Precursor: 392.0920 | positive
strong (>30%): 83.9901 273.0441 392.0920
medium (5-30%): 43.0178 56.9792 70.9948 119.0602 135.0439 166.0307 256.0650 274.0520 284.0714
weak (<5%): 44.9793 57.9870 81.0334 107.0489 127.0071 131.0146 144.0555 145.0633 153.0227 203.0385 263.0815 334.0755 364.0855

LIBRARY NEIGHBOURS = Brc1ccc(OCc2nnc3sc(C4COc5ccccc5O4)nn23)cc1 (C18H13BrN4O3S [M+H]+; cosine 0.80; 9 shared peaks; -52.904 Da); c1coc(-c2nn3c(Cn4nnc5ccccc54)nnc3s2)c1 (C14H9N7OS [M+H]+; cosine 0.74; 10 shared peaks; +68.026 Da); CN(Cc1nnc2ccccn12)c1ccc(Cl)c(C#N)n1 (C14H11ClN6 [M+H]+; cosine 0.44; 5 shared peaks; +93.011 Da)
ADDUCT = [M+H]+
FORMULA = C18H13N7O2S
SMILES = c1ccc2c(c1)OCC(c1nn3c(Cn4nnc5ccccc54)nnc3s1)O2
INSTRUMENT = Orbitrap ID-X, MSn scans merged into one pseudo-MS2
COLLISION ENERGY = stepped or merged NCE 20/30/40/60
